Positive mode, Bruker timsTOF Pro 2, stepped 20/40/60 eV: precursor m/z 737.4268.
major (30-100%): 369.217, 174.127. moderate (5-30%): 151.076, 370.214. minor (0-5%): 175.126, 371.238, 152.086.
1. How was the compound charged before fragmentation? [2M+H]+
2. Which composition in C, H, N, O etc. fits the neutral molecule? C22H28N2O3
3. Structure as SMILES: COc1ccc(CNC(=O)C(C)N2CCc3cc(C)ccc3C2)cc1OC
